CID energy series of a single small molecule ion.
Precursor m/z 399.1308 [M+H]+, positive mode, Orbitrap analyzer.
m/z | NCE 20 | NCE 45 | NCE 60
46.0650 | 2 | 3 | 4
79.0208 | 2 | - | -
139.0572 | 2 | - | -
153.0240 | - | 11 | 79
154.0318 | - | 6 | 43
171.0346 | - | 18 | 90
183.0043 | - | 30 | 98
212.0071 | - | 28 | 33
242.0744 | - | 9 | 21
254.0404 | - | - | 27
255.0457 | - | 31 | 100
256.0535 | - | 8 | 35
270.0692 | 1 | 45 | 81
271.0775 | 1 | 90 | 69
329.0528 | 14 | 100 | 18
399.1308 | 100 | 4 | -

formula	C20H22N4OS2
smiles	CCCCCSc1nnc2n(-c3ccccc3)c(=O)c3c(C)c(C)sc3n12
